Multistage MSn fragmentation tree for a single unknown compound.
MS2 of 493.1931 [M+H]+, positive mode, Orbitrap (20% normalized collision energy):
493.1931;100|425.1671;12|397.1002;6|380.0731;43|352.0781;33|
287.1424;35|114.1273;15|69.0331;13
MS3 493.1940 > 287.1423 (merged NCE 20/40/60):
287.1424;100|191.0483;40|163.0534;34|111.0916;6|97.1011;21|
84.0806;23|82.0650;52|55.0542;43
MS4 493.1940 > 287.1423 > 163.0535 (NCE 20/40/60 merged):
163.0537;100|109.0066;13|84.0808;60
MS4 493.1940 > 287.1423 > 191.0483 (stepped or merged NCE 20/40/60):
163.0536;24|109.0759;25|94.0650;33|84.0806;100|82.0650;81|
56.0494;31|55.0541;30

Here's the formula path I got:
C23H33N4O4S2+ -(C10H10N2OS)-> C13H23N2O3S+ -(C8H12O)-> C5H11N2O2S+
C23H33N4O4S2+ -(C10H10N2OS)-> C13H23N2O3S+ -(C7H12)-> C6H11N2O3S+
Best-fit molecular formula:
C23H32N4O4S2
Assigned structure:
C1CC1c1nc(-c2cc(S(=O)(=O)N3CCC(C(=O)NC4CCC(C)CC4)CC3)c(C)s2)no1
